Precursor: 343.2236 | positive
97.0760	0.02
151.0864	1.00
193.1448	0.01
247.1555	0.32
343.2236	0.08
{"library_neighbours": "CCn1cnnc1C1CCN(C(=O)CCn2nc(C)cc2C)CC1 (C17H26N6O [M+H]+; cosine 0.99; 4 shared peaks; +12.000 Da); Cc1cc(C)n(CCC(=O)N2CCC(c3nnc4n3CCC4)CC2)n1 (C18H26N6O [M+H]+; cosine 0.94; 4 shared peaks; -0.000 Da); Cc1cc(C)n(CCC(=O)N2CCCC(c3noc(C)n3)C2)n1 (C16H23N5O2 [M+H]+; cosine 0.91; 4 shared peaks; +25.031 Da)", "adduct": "[M+H]+", "candidate_formulas": "C18H34N2S2 (-0.1 ppm), C23H28F2 (+1.2 ppm), C18H26N6O (-1.4 ppm), C12H31ClN6O3 (+5.0 ppm); 13 CHNOPSFCl formulas within 5 ppm", "formula": "C18H26N6O", "fragments": "247.1555 C13H19N4O+; 151.0864 C8H11N2O+", "smiles": "Cc1cc(C)n(CCC(=O)N2CCCC(c3n[nH]c(C4CC4)n3)C2)n1", "name": "1-[3-(5-CYCLOPROPYL-4H-1,2,4-TRIAZOL-3-YL)PIPERIDIN-1-YL]-3-(3,5-DIMETHYL-1H-PYRAZOL-1-YL)PROPAN-1-ONE", "instrument": "Orbitrap ID-X", "collision_energy": "NCE 20"}
